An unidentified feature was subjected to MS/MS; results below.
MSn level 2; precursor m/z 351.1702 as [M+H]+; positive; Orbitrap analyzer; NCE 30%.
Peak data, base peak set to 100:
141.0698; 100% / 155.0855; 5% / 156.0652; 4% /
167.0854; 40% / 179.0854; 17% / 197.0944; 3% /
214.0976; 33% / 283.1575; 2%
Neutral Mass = 350.1630
Precursor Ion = C21H23N2O3+
Fragments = 179.0854 C14H11+; 167.0854 C13H11+; 141.0698 C11H9+
Formula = C21H22N2O3
Rdbe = 12
Groups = amide; benzene ring
Smiles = CC(C)c1cc(C(=O)N2CC(OCc3cccc4ccccc34)C2)no1
